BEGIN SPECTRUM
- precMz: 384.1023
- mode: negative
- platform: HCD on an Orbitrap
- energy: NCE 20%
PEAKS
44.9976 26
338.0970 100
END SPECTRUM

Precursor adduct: [M+HCOO]-
Which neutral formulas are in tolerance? C18H17N3O2S (-0.1 ppm), C12H22ClF4NOS (-1.7 ppm), C13H12F3N7O (-4.3 ppm), C7H20ClF2N7O2S (-4.4 ppm), C19H18NO3P (+4.9 ppm); 37 CHNOPSFCl formulas within 5 ppm
What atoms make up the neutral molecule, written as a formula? C18H17N3O2S
How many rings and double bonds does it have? 12
Propose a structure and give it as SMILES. CCOc1ccc(C(=O)NCc2cncc(-c3cccs3)c2)cn1
